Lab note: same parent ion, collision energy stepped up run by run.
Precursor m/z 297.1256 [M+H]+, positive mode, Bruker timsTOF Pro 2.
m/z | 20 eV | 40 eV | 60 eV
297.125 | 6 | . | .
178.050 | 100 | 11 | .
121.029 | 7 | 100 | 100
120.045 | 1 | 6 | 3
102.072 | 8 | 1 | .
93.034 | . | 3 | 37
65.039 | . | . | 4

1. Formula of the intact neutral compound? C14H17FN2O4
2. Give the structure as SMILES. NC(=O)COc1ccc(C(=O)N2CC(F)CC2CO)cc1
